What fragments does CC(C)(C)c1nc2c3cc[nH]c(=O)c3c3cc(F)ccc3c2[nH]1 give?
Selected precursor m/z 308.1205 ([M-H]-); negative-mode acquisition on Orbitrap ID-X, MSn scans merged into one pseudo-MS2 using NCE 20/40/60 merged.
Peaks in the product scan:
>30%	292.0881 308.1193
5-30%	264.0933
<5%	263.0855 41.9983 278.0724 248.0621
